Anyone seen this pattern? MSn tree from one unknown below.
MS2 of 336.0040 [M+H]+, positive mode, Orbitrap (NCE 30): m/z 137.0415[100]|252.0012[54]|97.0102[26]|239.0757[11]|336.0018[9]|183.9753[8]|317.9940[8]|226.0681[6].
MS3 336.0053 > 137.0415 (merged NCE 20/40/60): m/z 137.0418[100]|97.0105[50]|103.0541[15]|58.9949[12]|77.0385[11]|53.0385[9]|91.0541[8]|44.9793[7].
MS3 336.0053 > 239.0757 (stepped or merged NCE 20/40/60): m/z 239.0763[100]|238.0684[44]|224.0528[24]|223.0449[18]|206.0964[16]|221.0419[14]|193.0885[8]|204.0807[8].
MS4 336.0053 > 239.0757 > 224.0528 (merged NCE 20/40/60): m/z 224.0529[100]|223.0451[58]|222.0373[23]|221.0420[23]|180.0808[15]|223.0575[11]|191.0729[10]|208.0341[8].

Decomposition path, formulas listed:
C15H15BrNOS+ -(C7H6BrNO)-> C8H9S+
C15H15BrNOS+ -(BrH2O)-> C15H13NS+ -(CH3)-> C14H10NS+
1. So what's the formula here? C15H14BrNOS
2. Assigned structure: Brc1ccc2c(c1)C1OCCC1C(c1cccs1)N2
